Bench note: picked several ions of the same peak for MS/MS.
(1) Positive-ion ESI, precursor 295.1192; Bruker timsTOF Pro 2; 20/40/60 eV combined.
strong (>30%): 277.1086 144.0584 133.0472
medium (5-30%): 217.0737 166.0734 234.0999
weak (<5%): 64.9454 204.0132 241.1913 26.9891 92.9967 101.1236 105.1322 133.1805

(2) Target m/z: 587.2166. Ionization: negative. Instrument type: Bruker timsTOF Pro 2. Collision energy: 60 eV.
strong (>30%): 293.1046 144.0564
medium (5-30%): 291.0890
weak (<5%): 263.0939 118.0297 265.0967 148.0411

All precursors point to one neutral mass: 294.1119 from 295.1192 as [M+H]+, 294.1119 from 587.2166 as [2M-H]-.
Elemental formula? C16H14N4O2. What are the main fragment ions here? from the [M+H]+ precursor, 277.1086 C16H13N4O+. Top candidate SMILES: O=C(Nc1cccc(CO)c1)c1cccc(-c2ncn[nH]2)c1.
